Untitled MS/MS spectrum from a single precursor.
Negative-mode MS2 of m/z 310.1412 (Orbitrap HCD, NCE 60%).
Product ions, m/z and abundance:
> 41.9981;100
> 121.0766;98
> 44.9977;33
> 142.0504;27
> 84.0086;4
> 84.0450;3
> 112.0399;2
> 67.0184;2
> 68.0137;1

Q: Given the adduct [M+HCOO]-, what is the neutral mass? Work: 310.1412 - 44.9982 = 265.1430 Da.
A 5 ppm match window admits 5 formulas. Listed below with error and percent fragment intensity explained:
C13H19N3O3 +1.3 ppm, 100%
C11H21F2N3S +2.2 ppm, 100%
C10H20FN3O4 -3.0 ppm, 64%
C8H20ClN7O +4.6 ppm, 64%
Result: C13H19N3O3 (+1.3 ppm, RDBE 6). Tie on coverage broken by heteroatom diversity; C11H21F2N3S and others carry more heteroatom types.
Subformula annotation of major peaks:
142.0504 C6H8NO3-, loss of C8H12N2O2
121.0766 C7H9N2-, loss of C7H11NO5
84.0086 C3H2NO2-, loss of C11H18N2O3
41.9981 CNO-, loss of C13H20N2O4; cyanate
What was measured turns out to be Cc1ccc(NC(=O)NC2(CO)CCOC2)c(C)n1, i.e. C13H19N3O3.
